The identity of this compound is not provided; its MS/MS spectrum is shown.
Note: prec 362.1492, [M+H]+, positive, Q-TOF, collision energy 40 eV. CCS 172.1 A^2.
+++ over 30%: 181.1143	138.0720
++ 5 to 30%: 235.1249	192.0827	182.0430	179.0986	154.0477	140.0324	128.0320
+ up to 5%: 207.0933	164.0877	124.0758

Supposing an [M+H]+ ion, M works out to 362.1492 - 1.0073 = 361.1419 Da.
Taking C16H19F4N3O2 from the 82 candidates at 10 ppm (+1.6 ppm error, RDBE 7).
The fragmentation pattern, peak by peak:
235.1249 C10H17F2N2O2+, loss of C6H3F2N
207.0933 C11H12FN2O+, loss of C5H8F3NO
182.0430 C6H7F3NO2+, loss of C10H13FN2
179.0986 C7H13F2N2O+, loss of C9H7F2NO
154.0477 C5H7F3NO+, loss of C11H13FN2O
140.0324 C4H5F3NO+, loss of C12H15FN2O
138.0720 C5H10F2NO+, loss of C11H10F2N2O
128.0320 C3H5F3NO+, loss of C13H15FN2O
124.0758 C7H10NO+, loss of C9H10F4N2O
Parts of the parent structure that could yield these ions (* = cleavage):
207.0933 *C(=O)N1CCN(c2ccc(F)cc2)CC1
182.0430 *C(=O)CCNC(=O)CC(F)(F)F
154.0477 *CCNC(=O)CC(F)(F)F
140.0324 *CNC(=O)CC(F)(F)F
Answer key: 3,3,3-trifluoro-N-{3-[4-(4-fluorophenyl)piperazin-1-yl]-3-oxopropyl}propanamide (C16H19F4N3O2); SMILES FC(F)(F)CC(=O)NCCC(=O)N1CCN(c2ccc(F)cc2)CC1
